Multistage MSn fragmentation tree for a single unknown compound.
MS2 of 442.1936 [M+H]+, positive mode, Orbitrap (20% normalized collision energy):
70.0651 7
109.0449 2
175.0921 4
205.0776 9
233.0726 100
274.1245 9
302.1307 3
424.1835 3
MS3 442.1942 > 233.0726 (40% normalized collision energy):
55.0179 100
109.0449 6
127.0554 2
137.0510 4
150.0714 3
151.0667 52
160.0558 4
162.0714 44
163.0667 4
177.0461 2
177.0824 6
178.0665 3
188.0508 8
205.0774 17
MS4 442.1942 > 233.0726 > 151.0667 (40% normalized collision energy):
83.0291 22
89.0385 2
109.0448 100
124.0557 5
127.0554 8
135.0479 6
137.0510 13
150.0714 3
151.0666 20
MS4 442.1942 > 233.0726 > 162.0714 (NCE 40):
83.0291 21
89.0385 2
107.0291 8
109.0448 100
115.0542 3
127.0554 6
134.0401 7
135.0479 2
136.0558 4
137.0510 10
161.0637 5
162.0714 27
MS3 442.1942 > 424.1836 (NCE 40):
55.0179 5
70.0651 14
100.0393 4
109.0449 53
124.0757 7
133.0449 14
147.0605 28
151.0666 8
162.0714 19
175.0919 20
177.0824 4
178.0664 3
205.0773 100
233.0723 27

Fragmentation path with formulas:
C24H26F2N3O3+ -(C12H16FNO)-> C12H10FN2O2+ -(C4H2O2)-> C8H8FN2+
C24H26F2N3O3+ -(C12H16FNO)-> C12H10FN2O2+ -(C2HNO2)-> C10H9FN+
C24H26F2N3O3+ -(H2O)-> C24H24F2N3O2+
formula: C24H25F2N3O3
smiles: Cc1cc(-c2noc(CCC(=O)N3CCCC3CC(O)c3ccc(F)cc3)n2)ccc1F
